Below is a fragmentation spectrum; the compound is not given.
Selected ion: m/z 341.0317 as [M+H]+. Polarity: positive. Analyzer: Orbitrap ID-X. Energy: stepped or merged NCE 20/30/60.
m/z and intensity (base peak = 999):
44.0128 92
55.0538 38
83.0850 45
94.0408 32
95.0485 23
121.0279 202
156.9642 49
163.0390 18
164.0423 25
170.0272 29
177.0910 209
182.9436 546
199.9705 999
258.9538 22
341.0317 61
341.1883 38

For [M+H]+ the neutral molecule weighs 341.0317 - 1.0073 = 340.0244.
The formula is C14H17BrN2OS (-0.2 ppm, RDBE 7).
Key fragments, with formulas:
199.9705 C7H7BrNO+, loss of C7H11NS
182.9436 C7H4BrO+, loss of C7H14N2S
156.9642 C6H6Br+, loss of C8H12N2OS
83.0850 C6H11+, loss of C8H7BrN2OS
55.0538 C4H7+, loss of C10H11BrN2OS
44.0128 CH2NO+, loss of C13H16BrNS
Fragments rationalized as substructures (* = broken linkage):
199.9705 *NC(=O)c1ccccc1Br
182.9436 *C(=O)c1ccccc1Br
156.9642 *c1ccccc1Br
83.0850 *C1CCCCC1
Candidate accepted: O=C(NC(=S)NC1CCCCC1)c1ccccc1Br, C14H17BrN2OS.
